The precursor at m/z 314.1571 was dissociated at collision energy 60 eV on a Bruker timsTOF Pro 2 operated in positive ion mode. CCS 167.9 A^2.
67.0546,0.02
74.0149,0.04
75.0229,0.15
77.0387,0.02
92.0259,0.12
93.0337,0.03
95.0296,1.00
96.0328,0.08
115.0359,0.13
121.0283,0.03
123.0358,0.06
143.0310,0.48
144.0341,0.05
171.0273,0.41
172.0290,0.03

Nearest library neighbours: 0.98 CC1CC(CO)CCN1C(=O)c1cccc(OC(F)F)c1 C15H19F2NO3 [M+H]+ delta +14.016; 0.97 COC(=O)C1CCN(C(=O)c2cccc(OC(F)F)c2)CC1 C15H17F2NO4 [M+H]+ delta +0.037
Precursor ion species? [M+H]+
Molecular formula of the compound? C16H21F2NO3
Major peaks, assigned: 143.0310 C7H5F2O+; 95.0296 C6H4F+; 75.0229 C6H3+
Annotated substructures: amide; methoxy; benzene ring
Identify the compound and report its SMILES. C1CN(C(=O)c2cccc(OC(F)F)c2)CCC(C)(OC)C1
